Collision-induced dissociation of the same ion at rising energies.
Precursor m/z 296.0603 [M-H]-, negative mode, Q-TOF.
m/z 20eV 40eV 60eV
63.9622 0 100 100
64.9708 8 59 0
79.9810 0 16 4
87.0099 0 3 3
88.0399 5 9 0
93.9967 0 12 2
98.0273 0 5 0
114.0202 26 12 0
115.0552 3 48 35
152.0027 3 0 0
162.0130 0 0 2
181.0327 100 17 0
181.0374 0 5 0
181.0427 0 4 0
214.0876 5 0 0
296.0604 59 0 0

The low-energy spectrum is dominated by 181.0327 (C9H9O2S-), the high-energy spectrum by 63.9622 (O2S-).
Interpreted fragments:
181.0327 C9H9O2S-; 115.0552 C9H7-; 114.0202 C4H4NO3-; 93.9967 CH4NO2S-; 79.9810 H2NO2S-; 64.9708 HO2S-; 63.9622 O2S-
Chemical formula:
C13H15NO5S
Structure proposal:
O=C(O)C1(O)CN(S(=O)(=O)C2Cc3ccccc3C2)C1
